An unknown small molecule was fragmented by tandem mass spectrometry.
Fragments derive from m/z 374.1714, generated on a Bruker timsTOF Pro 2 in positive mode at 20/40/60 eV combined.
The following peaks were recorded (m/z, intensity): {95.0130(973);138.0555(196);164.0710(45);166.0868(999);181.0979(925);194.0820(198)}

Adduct [M+H]+ -> M = 374.1714 - 1.0073 = 373.1641 Da
Formula: C19H23N3O5, +0.9 ppm, RDBE 10 (one of 76 candidates at 10 ppm).
Reading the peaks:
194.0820 C10H12NO3+, loss of C9H12N2O2
181.0979 C9H13N2O2+, loss of C10H11NO3
166.0868 C9H12NO2+, loss of C10H12N2O3
138.0555 C7H8NO2+, loss of C12H16N2O3
95.0130 C5H3O2+, loss of C14H21N3O3
Substructures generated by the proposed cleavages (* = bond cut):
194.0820 *C(=O)C(NC(=O)c1ccco1)C(C)C
181.0979 *N1CCN(C(=O)c2ccco2)CC1
166.0868 *C(NC(=O)c1ccco1)C(C)C
We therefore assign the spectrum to CC(C)C(NC(=O)c1ccco1)C(=O)N1CCN(C(=O)c2ccco2)CC1, a compound of formula C19H23N3O5.
